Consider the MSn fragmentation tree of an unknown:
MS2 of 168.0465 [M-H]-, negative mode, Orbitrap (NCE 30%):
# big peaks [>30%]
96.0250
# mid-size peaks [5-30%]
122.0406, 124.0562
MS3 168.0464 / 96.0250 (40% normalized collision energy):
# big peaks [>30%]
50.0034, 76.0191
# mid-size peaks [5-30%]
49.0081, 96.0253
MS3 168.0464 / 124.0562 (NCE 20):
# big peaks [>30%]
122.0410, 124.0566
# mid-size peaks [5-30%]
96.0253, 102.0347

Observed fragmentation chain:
C8H7FNO2-, minus C3H4O2 gives C5H3FN-
C8H7FNO2-, minus CO2 gives C7H7FN-
Molecular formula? C8H8FNO2. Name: 3-(5-fluoropyridin-3-yl)propanoic acid. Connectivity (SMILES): O=C(O)CCc1cncc(F)c1.
